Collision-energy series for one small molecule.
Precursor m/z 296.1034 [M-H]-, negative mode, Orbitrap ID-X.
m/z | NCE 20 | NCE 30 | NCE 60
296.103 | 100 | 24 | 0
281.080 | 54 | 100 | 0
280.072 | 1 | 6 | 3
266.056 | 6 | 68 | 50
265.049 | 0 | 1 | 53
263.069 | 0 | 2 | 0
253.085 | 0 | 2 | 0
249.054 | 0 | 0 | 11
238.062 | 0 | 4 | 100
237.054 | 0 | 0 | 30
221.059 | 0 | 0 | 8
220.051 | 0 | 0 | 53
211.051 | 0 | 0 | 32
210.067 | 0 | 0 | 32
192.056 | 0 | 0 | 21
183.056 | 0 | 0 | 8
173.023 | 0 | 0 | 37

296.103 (C16H14N3O3-) is most intense at low collision energy but is overtaken by 238.062 (C13H8N3O2-) at high collision energy.
1. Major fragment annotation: 281.080 C15H11N3O3-, 266.056 C14H8N3O3-, 265.049 C14H7N3O3-, 238.062 C13H8N3O2-, 220.051 C13H6N3O-
2. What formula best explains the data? C16H15N3O3
3. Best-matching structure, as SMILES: COc1cc2ncnc(Nc3ccc(O)cc3)c2cc1OC
4. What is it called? JANEX-1
